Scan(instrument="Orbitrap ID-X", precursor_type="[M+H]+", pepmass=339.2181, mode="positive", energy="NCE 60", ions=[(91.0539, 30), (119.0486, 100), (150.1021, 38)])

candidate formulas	C12H28ClFN8 (-0.4 ppm), C20H26N4O (+0.5 ppm), C17H27FN4O2 (-2.9 ppm); 13 CHNOPSFCl formulas within 5 ppm
formula	C20H26N4O
smiles	Cc1ccccc1C(=O)NC1CCN(c2ccnc(C(C)C)n2)CC1
